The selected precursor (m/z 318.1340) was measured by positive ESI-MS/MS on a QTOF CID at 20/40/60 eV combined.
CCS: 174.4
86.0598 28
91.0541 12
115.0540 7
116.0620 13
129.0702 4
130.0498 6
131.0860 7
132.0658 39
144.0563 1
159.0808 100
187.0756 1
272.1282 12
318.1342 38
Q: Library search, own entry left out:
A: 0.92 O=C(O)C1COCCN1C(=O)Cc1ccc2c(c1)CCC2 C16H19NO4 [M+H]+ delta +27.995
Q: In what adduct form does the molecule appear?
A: [M+H]+
Q: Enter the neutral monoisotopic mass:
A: 317.1263
Q: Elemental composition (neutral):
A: C17H19NO5
Q: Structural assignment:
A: Cc1ccc2c(CC(=O)N3CCOC(C(=O)O)C3)coc2c1C
